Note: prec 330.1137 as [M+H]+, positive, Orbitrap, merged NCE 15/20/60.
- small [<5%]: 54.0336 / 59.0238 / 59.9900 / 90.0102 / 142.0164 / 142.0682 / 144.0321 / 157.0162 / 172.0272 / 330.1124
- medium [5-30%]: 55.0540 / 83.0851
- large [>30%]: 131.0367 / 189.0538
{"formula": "C13H20ClN5OS", "fragments": "189.0538 C6H10ClN4O+; 144.0321 C5H7ClN3+; 142.0682 C7H12NS+; 131.0367 C5H8ClN2+; 83.0851 C6H11+; 59.9900 CH2NS+; 55.0540 C4H7+", "smiles": "Cc1nn(C)c(C(=O)NNC(=S)NC2CCCCC2)c1Cl"}
